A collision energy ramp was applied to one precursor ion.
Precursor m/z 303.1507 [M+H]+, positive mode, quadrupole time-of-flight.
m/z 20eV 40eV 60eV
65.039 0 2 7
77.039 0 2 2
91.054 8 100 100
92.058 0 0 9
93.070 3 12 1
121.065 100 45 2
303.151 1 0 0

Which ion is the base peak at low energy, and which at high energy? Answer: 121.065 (C8H9O+) and 91.054 (C7H7+), respectively.
FRAGMENTS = 121.065 C8H9O+, 93.070 C7H9+, 91.054 C7H7+
FORMULA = C17H19FN2O2
SMILES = COc1ccccc1CNC(=O)NCCc1ccc(F)cc1
